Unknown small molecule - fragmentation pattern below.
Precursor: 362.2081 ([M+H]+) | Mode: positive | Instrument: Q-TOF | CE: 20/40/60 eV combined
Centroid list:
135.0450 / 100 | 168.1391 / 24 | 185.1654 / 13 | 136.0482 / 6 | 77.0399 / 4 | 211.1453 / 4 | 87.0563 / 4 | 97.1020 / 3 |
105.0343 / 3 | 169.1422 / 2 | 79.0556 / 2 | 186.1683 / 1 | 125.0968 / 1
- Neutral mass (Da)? 361.2002
- Any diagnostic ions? 135.0450 = methylenedioxybenzyl or methoxybenzoyl, 77.0399 = phenyl
- Suggest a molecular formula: C19H27N3O4
- From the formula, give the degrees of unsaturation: 8
- Structure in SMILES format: O=C(CC1CCCCC1)NCCNC(=O)NCc1ccc2c(c1)OCO2
